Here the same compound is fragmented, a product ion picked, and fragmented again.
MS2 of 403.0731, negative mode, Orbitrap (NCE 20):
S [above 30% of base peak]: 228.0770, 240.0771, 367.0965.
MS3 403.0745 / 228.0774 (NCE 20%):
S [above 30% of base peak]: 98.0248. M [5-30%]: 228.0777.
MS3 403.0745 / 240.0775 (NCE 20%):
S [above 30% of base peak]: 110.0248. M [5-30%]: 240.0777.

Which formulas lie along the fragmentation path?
C19H17Cl2N4O2-, minus C7H7Cl2N gives C12H10N3O2-
C19H17Cl2N4O2-, minus C6H7Cl2N gives C13H10N3O2-
ADDUCT: [M+Cl]-
FORMULA: C19H17ClN4O2
SMILES: C(NC(=O)C1CC(=O)N(c2ccc(Cl)cc2)C1)c1nc2ccccc2[nH]1
